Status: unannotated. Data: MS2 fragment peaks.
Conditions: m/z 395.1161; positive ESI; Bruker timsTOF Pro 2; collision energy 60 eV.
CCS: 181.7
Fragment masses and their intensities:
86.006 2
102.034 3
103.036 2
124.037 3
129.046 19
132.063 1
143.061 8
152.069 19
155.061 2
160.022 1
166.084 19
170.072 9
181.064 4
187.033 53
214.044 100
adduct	[M+H]+
formula	C18H17F3N4OS
smiles	O=C(Cn1c(-c2cscn2)nc2ccccc21)N1CCCC(C(F)(F)F)C1
name	2-[2-(1,3-thiazol-4-yl)-1H-1,3-benzodiazol-1-yl]-1-[3-(trifluoromethyl)piperidin-1-yl]ethan-1-one
